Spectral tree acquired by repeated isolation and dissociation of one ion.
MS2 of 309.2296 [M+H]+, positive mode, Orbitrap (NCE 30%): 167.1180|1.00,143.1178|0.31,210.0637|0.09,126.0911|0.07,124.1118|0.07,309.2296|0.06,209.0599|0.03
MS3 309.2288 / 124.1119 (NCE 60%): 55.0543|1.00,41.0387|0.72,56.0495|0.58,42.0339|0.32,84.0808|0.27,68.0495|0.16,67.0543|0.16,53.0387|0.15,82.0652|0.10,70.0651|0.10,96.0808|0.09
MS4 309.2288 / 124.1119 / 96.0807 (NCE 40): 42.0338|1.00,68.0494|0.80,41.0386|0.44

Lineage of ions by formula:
C16H29N4O2+, minus C8H15N3O2 gives C8H14N+, minus C2H4 gives C6H10N+
1. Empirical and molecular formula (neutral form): C16H28N4O2
2. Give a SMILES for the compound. NC(=O)CC1CCN(C(=O)NC2CCN(C3CC3)CC2)CC1
